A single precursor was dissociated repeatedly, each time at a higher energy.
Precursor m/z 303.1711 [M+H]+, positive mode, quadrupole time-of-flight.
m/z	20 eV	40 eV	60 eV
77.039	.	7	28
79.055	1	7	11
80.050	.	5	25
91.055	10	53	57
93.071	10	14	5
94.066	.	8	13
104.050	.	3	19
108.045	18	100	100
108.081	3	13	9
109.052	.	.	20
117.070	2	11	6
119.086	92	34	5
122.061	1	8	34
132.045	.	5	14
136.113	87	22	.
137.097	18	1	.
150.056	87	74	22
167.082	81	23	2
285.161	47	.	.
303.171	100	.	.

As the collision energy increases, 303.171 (C17H23N2O3+) gives way to 108.045 (C6H6NO+) as the dominant ion.
Interpreted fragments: 285.161 C17H21N2O2+; 167.082 C8H11N2O2+; 150.056 C8H8NO2+; 137.097 C9H13O+; 136.113 C9H14N+; 132.045 C8H6NO+; 122.061 C7H8NO+; 119.086 C9H11+. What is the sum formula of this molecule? C17H22N2O3. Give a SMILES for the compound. O=C(CCc1ccc(=O)[nH]c1)NCC12CC1COC21CCC1.
